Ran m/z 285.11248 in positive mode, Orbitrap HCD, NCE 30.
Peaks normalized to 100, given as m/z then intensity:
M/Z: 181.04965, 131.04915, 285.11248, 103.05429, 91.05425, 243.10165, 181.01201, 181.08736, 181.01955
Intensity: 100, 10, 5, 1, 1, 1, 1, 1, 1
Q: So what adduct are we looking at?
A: [M+H]+
Q: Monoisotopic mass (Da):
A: 284.1049
Q: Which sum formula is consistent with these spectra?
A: C17H16O4
Q: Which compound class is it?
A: Chalcones and dihydrochalcones
Q: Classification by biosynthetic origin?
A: Shikimates and Phenylpropanoids / Flavonoids
Q: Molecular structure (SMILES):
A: C(=Cc1ccccc1)C(=O)c1c(O)cc(OC)cc1OC
Q: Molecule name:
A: Flavokawain b
Q: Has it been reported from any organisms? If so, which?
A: Piper methysticum, Piper majusculum, among others
